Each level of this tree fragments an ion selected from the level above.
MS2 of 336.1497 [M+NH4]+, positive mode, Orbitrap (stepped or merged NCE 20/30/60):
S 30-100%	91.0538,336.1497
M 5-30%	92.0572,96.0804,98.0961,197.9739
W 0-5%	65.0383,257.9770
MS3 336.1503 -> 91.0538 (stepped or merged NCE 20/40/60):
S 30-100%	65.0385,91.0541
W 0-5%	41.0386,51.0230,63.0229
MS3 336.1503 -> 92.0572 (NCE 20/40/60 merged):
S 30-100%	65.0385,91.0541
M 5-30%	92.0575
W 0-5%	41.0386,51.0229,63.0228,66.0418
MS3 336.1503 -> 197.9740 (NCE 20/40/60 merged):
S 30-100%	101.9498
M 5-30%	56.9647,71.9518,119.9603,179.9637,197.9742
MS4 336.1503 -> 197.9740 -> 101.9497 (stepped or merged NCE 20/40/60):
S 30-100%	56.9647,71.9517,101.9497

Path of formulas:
C15H22N5O2S+ -(C8H15N5O2S)-> C7H7+
FORMULA: C15H18N4O2S
SMILES: O=S(=O)(Cc1ccccc1)Nc1cnc(N2CCCC2)nc1
